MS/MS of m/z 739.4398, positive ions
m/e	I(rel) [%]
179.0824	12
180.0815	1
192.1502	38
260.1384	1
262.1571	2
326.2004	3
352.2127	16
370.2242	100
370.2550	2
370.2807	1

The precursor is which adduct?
[2M+H]+
State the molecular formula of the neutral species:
C20H27N5O2
Major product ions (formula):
370.2242 C20H28N5O2+; 352.2127 C20H26N5O+; 326.2004 C18H24N5O+; 192.1502 C11H18N3+; 179.0824 C9H11N2O2+
Canonical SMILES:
[nH]1nc(C(=O)N2CCC(c3cnc(N)cc3C)CC2)c2c1C(C)OC(C)C2
Instrument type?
Bruker timsTOF Pro 2
CE:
60 eV
CCS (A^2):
272.0
